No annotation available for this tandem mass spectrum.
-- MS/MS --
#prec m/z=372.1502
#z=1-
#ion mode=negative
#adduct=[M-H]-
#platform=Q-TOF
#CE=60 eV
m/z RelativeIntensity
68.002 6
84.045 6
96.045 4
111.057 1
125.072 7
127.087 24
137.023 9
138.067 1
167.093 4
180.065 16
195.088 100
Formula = C18H23N5O2S
Smiles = O=C(Nc1nnc(C(C)(C)c2ccccc2)s1)N1CCN(C)C(=O)C1C
